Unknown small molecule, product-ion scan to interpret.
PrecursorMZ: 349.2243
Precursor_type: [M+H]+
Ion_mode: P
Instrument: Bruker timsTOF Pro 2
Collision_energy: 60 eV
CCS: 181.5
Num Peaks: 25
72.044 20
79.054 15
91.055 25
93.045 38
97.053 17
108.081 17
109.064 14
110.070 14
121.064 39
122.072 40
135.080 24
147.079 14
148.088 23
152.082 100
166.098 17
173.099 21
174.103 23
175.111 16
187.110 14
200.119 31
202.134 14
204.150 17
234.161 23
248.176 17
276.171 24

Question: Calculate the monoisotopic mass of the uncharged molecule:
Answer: 348.2161
Question: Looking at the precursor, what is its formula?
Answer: C18H29N4O3+
Question: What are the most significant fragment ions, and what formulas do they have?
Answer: 200.119 C12H14N3+; 152.082 C7H10N3O+; 122.072 C6H8N3+; 121.064 C8H9O+; 93.045 C5H5N2+
Question: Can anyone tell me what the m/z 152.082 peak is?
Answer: C7H10N3O+
Question: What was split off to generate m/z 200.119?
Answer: C6H15NO3
Question: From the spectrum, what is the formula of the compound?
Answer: C18H28N4O3
Question: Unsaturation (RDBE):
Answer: 7
Question: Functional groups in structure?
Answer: amide; methoxy; aniline nitrogen; piperidine; pyrimidine
Question: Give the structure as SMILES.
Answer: COCc1cc(N2CCC(C3CCC(C(=O)N(C)C)O3)CC2)ncn1
Question: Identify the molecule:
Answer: (2R,5S)-5-{1-[6-(methoxymethyl)pyrimidin-4-yl]piperidin-4-yl}-N,N-dimethyloxolane-2-carboxamide
